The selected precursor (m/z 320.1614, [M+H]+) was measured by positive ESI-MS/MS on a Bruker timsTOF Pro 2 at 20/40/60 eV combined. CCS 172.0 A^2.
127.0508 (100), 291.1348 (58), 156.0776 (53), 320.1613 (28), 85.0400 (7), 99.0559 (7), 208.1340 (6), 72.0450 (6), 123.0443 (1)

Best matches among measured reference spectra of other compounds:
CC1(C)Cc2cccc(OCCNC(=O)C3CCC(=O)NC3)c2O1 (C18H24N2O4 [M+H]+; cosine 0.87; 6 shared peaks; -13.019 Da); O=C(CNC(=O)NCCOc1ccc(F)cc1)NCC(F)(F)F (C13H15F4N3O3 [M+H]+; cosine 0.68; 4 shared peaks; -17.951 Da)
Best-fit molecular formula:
C16H21N3O4
Canonical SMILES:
CC1(C)Cc2cccc(OCCNC(=O)C3CNC(=O)N3)c2O1
